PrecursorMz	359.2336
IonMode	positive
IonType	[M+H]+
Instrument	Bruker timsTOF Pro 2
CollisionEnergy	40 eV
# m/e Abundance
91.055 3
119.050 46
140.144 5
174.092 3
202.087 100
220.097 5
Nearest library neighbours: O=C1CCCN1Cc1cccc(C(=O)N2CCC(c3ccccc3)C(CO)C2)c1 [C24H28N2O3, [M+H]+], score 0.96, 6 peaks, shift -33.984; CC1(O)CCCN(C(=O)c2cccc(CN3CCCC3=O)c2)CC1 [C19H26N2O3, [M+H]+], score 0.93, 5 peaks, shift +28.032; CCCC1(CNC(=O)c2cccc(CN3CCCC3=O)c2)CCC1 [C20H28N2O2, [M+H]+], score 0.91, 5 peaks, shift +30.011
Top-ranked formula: C21H30N2O3
Which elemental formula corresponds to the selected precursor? C21H31N2O3+
MS2 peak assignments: 202.087 C12H12NO2+, 174.092 C11H12NO+, 140.144 C9H18N+, 119.050 C8H7O+
What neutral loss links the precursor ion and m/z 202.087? C9H19NO
Detected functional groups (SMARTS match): amide; lactam; alcohol; benzene ring
Q: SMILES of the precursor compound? O=C(NCC1(CCO)CCCCC1)c1cccc(CN2CCCC2=O)c1
